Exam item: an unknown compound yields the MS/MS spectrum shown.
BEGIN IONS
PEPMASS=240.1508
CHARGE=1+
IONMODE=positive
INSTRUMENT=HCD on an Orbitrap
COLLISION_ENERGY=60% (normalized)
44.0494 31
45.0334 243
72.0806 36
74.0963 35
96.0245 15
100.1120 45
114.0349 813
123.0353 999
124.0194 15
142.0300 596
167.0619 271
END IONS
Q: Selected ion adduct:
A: [M+H]+
Q: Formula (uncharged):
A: C12H18FN3O
Q: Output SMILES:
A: CCN(CC)CCNC(=O)c1ccc(F)cn1
Q: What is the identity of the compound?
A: Melanin probe-1
